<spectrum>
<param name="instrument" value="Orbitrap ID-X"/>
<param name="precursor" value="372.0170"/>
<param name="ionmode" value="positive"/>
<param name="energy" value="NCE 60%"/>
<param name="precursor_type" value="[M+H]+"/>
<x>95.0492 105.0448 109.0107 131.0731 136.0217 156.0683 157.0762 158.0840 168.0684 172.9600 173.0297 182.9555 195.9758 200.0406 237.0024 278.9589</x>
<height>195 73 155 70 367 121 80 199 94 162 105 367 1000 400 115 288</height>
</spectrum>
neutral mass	371.0092
precursor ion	C17H15BrN3S+
formula	C17H14BrN3S
groups	aniline nitrogen, benzene ring, pyrazole, aryl bromide
smiles	Cc1c(C(=S)Nc2ccccc2)cnn1-c1ccc(Br)cc1
